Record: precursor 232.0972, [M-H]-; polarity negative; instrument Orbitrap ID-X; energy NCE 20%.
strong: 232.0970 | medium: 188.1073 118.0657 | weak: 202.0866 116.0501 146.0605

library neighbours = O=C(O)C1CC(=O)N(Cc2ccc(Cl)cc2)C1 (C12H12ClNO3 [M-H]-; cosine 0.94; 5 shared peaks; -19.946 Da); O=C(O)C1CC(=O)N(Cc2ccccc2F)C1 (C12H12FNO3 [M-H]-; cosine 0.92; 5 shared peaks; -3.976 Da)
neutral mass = 233.1052
formula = C13H15NO3
precursor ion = C13H14NO3-
fragments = 202.0866 C12H12NO2-, 188.1073 C12H14NO-, 118.0657 C8H8N-
rdbe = 7
smiles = Cc1ccc(CN2CC(C(=O)O)CC2=O)cc1
